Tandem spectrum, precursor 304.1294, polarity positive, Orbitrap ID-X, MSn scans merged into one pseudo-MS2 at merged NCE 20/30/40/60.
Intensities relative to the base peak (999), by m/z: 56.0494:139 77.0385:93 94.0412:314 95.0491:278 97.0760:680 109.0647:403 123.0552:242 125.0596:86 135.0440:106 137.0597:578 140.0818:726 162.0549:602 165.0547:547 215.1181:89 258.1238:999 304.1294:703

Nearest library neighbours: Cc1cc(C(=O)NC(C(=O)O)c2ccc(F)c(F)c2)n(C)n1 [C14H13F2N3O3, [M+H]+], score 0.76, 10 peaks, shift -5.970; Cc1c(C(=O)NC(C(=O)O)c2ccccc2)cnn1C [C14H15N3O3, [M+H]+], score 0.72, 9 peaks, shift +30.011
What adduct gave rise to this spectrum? [M+H]+
Top-ranked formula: C15H17N3O4
Annotate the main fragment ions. 258.1238 C14H16N3O2+; 162.0549 C9H8NO2+; 140.0818 C6H10N3O+; 137.0597 C8H9O2+; 97.0760 C5H9N2+
RDBE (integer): 9
Structure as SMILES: COc1ccc(C(NC(=O)c2cc(C)nn2C)C(=O)O)cc1
